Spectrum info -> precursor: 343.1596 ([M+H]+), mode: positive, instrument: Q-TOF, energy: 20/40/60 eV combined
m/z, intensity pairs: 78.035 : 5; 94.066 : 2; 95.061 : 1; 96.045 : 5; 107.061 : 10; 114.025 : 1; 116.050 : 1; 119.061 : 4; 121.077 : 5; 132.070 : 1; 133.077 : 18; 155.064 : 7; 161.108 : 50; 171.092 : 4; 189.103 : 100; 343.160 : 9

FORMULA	C18H22N4OS
SMILES	Cc1csc(N(C(=O)C2CCCN(c3ccccn3)C2)C2CC2)n1
